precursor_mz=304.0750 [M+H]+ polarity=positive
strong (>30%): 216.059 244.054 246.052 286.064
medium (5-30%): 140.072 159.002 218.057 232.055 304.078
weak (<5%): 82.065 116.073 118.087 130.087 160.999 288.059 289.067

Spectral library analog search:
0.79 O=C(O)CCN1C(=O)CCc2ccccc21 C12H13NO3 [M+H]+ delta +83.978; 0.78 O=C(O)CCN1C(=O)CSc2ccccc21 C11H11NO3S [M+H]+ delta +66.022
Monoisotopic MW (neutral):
303.0674
Possible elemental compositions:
C13H15ClFNO4 (+1.2 ppm), C11H17ClF3NOS (+1.9 ppm), C15H14NO4P (+5.5 ppm), C11H12ClF2N5O (-7.0 ppm), C11H23Cl2NS2 (+9.3 ppm); 54 CHNOPSFCl formulas within 10 ppm
Formula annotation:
C13H15ClFNO4
Annotate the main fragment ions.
244.054 C11H12ClFNO2+, 232.055 C10H12ClFNO2+, 216.059 C10H12ClFNO+
NEUTRAL_LOSSES:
C2H4O2 (acetic acid) to 244.054
Molecular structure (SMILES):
N(CC)(CCC(=O)O)C(=O)COc1ccc(F)c(Cl)c1
What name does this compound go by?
3-[2-(3-chloro-4-fluorophenoxy)-N-ethylacetamido]propanoic acid
Instrument:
Bruker timsTOF Pro 2
Which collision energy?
20 eV
Collision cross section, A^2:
168.4
